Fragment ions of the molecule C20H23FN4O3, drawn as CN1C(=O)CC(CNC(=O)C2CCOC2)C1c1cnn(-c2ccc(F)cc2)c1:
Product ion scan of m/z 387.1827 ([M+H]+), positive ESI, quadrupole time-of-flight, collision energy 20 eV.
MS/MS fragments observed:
minor: 241.077 [C14H10FN2O+] 258.104 [C14H13FN3O+] | moderate: 110.060 [C6H8NO+] 225.123 [C11H17N2O3+] 260.120 [C14H15FN3O+] 387.184 [C20H24FN4O3+] | major: 272.120 [C15H15FN3O+]
